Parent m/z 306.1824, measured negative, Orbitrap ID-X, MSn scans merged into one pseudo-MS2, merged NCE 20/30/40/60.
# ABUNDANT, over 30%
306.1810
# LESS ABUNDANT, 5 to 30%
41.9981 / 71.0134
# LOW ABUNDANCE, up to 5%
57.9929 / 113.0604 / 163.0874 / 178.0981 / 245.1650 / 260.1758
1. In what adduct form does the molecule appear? [M-H]-
2. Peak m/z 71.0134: C3H3O2-
3. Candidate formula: C16H25N3O3
4. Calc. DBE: 6
5. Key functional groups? amide, aniline nitrogen, benzene ring
6. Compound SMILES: CN(C)c1ccc(C(=O)NCCCCCCC(=O)NO)cc1
